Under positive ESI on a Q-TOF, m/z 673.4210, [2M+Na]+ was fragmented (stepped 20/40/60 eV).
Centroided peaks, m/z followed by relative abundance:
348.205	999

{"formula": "C20H27N3O", "precursor_ion": "C40H54N6NaO2+", "fragments": "348.205 C20H27N3NaO+"}
